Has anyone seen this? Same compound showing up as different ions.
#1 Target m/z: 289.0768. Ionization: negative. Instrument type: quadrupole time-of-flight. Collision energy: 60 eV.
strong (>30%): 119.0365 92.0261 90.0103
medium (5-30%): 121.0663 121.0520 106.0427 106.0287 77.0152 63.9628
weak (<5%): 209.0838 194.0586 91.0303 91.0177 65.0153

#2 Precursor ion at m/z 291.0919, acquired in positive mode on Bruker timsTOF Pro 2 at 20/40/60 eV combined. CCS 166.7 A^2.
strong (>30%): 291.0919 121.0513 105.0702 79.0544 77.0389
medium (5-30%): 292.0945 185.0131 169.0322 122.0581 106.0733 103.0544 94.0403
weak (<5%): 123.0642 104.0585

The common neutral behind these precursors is 290.0841 from 289.0768 as [M-H]-, 290.0846 from 291.0919 as [M+H]+.
1. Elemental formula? C13H14N4O2S
2. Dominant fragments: from the [M+H]+ precursor, 121.0513 C5H5N4+; 105.0702 C8H9+; 103.0544 C8H7+; 79.0544 C6H7+; 77.0389 C6H5+
3. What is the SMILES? n1(C)ncc(C#N)c1NS(=O)(=O)c1cccc(CC)c1
